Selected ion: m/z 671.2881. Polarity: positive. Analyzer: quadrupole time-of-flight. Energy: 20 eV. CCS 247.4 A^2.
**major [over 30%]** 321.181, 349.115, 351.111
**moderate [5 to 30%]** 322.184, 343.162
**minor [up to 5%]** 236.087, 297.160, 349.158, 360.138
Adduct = [2M+H]+
Formula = C17H22ClN3O2
Rdbe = 8
Groups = amide, lactam, aniline nitrogen, benzene ring, piperazine, aryl chloride
Smiles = CN1CCC(C(=O)N2CCN(c3ccc(Cl)cc3)CC2)CC1=O
Name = 4-[4-(4-chlorophenyl)piperazine-1-carbonyl]-1-methylpiperidin-2-one
